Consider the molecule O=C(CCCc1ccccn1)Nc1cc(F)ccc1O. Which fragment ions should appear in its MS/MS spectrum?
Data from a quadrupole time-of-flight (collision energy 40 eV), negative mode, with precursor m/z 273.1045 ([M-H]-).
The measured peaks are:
[106.0300,3][C6H4NO-] [125.0278,15][C6H4FNO-] [126.0356,100][C6H5FNO-]
